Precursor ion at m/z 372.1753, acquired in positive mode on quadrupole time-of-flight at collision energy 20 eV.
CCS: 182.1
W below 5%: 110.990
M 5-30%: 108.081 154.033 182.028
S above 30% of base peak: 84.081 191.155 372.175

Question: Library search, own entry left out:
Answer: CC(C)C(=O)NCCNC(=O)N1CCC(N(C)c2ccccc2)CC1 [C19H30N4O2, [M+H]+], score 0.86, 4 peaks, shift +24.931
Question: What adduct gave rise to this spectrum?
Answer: [M+H]+
Question: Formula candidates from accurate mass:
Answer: C17H26FN3O3S (+0.4 ppm), C16H28ClF2NO4 (+1.4 ppm), C20H25N3O2S (+3.4 ppm), C22H23F2NO2 (-4.5 ppm), C16H29Cl2F2N3 (-7.1 ppm); 69 CHNOPSFCl formulas within 10 ppm
Question: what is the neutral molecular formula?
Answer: C20H25N3O2S
Question: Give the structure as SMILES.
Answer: CC(NC(=O)c1cccs1)C(=O)N1CCC(N(C)c2ccccc2)CC1
Question: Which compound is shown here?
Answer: N-(1-{4-[methyl(phenyl)amino]piperidin-1-yl}-1-oxopropan-2-yl)thiophene-2-carboxamide
